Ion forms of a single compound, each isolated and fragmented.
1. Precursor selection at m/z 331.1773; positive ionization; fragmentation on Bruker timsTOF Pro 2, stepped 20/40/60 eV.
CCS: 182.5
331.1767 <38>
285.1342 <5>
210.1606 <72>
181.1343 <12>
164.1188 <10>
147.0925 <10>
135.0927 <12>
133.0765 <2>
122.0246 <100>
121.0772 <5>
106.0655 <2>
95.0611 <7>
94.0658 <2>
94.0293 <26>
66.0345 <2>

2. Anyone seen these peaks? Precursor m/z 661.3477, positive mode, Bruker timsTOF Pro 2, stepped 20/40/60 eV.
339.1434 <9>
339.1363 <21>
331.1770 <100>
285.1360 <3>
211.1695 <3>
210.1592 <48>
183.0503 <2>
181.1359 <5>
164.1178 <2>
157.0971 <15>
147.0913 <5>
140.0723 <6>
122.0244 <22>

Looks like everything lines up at 330.1700 from 331.1773 as [M+H]+, 330.1702 from 661.3477 as [2M+H]+ neutral.
Give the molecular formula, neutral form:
C17H22N4O3
Dominant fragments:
from the [M+H]+ precursor, 210.1606 C11H20N3O+; 181.1343 C10H17N2O+; 135.0927 C8H11N2+; 122.0246 C6H4NO2+; 94.0293 C5H4NO+
Any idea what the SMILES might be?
CCOCC1CN(C(=O)c2ccc(O)nc2)CC1c1cnn(C)c1
